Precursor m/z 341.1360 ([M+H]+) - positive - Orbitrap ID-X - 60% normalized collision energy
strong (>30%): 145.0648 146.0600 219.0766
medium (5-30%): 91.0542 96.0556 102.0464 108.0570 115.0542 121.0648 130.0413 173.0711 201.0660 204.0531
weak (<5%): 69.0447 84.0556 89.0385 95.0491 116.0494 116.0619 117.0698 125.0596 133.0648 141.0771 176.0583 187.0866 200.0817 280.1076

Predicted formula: C16H16N6O3
Proposed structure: COc1cccc(-c2cc(C(=O)Nc3cnn(CC(N)=O)c3)[nH]n2)c1
